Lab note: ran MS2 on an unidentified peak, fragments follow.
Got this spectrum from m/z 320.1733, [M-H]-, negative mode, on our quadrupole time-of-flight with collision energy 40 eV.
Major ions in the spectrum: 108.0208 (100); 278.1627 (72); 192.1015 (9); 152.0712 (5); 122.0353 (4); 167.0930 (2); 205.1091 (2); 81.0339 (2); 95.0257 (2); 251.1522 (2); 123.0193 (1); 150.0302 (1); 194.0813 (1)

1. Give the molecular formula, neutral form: C15H23N5O3
2. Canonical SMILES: C1CCCN(C(C)=O)C1C(=O)Nc1cnn(CC(=O)N(C)C)c1
3. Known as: 1-acetyl-N-{1-[(dimethylcarbamoyl)methyl]-1H-pyrazol-4-yl}piperidine-2-carboxamide
